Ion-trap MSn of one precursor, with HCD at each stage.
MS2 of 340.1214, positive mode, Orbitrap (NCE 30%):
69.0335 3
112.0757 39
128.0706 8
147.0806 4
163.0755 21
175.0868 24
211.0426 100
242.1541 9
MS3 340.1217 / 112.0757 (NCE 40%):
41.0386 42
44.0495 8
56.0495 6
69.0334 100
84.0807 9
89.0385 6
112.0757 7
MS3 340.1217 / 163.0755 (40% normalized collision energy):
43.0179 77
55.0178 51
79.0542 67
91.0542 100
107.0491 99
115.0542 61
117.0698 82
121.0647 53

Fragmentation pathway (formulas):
C16H22NO5S+, minus C10H12O4S gives C6H10NO+
Which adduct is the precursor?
[M+H]+
Neutral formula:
C16H21NO5S
Molecular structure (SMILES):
O=C(O)C1CCN(S(=O)(=O)c2ccc3c(c2)CC(C)(C)O3)C1C
